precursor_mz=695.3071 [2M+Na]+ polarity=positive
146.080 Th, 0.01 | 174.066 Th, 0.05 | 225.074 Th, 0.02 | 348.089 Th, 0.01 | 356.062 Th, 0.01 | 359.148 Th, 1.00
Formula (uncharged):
C19H20N4O2
Looking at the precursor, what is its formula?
C38H40N8NaO4+
Give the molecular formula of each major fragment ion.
359.148 C19H20N4NaO2+; 174.066 C9H8N3O+
Ring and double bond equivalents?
12
Give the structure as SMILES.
Cn1ncc(C(=O)N2CCC(Oc3ccccc3)C2)c1-n1cccc1
So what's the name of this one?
1-methyl-4-(3-phenoxypyrrolidine-1-carbonyl)-5-(1H-pyrrol-1-yl)-1H-pyrazole
Instrument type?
Bruker timsTOF Pro 2
Which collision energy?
60 eV
CCS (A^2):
250.8
